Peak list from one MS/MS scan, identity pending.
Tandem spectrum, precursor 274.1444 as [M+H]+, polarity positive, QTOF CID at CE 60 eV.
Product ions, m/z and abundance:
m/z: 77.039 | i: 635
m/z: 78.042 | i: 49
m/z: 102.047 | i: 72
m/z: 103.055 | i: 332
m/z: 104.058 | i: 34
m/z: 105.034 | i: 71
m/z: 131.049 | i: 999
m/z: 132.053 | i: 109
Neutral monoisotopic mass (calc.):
273.1365
Elemental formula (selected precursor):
C16H20NO3+
Annotated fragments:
131.049 C9H7O+; 105.034 C7H5O+; 103.055 C8H7+; 102.047 C8H6+; 77.039 C6H5+
Annotation, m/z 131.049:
C9H7O+
Product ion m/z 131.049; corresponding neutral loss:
C7H13NO2
Substructure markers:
77.039 = phenyl
State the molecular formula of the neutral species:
C16H19NO3
Compute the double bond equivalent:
8
Substructures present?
carboxylic acid; tertiary amine; benzene ring; piperidine; furan
Annotation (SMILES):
CC1CC(C(=O)O)CCN1Cc1cc2ccccc2o1
